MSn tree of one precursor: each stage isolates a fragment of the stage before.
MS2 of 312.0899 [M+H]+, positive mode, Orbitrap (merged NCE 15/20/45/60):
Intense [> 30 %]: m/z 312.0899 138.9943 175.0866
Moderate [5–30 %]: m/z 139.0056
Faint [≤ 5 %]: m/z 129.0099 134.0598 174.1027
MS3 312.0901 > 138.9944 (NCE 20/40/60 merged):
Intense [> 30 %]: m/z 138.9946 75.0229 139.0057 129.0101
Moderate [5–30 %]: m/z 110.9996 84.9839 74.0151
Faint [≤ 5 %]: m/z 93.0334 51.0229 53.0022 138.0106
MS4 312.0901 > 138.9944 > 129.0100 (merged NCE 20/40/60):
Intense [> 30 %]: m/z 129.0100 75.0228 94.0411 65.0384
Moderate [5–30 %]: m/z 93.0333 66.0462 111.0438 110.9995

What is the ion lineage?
C17H15ClN3O+ -(C10H11N3)-> C7H4ClO+
1. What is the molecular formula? C17H14ClN3O
2. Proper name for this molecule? 4-chloro-N-(2,3-dimethyl-6-quinoxalinyl)benzamide
3. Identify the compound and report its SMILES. Cc1nc2ccc(NC(=O)c3ccc(Cl)cc3)cc2nc1C
